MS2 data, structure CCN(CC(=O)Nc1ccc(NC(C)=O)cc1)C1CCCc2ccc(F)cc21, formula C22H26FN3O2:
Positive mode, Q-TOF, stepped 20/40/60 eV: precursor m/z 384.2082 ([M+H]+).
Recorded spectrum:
high: [149.077 [C10H10F+], 151.087, 236.140 [C12H18N3O2+]]
mid: [109.045 [C7H6F+]]
low: [109.077, 129.070 [C10H9+], 134.054 [C9H7F+], 147.061 [C10H8F+]]
Ion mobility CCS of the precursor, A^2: 191.4
